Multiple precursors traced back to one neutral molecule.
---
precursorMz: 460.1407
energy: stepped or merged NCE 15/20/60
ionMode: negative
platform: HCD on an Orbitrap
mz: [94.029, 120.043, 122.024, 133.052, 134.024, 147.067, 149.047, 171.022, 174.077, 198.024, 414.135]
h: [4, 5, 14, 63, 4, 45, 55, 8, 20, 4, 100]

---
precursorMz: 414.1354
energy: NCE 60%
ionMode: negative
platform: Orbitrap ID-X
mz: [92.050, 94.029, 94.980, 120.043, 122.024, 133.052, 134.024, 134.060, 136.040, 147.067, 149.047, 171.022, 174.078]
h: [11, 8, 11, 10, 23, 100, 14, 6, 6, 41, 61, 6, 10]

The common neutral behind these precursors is 415.1425 from 460.1407 as [M+HCOO]-, 415.1427 from 414.1354 as [M-H]-.
{"formula": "C18H21N7O3S", "fragments": "from the [M+HCOO]- precursor, 414.135 C18H20N7O3S-; 198.024 C8H8NO3S-; 133.052 C6H5N4-; 120.043 C5H4N4-", "smiles": "CC(=O)Nc1ccc(S(=O)(=O)N2CCN(c3cnn4c(C)nnc4c3)CC2)cc1", "name": "N-{4-[(4-{3-METHYL-[1,2,4]TRIAZOLO[4,3-B]PYRIDAZIN-7-YL}PIPERAZIN-1-YL)SULFONYL]PHENYL}ACETAMIDE"}
